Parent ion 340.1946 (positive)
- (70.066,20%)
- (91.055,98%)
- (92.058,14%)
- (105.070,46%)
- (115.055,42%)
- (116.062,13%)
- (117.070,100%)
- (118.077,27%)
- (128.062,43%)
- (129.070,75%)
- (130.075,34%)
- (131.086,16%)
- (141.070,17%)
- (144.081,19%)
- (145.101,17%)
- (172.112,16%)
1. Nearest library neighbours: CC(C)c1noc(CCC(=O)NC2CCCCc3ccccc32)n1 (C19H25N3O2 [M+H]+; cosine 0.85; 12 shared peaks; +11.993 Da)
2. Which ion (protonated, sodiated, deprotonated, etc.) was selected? [M+H]+
3. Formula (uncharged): C18H29NO3S
4. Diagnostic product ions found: 91.055 = benzyl/tropylium
5. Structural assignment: CC(C)(C)CCS(=O)(=O)N1CCC(c2ccccc2)C(CO)C1
6. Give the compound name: [(3R,4R)-1-(3,3-dimethylbutanesulfonyl)-4-phenylpiperidin-3-yl]methanol
7. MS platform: Bruker timsTOF Pro 2
8. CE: 60 eV
9. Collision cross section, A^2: 184.7
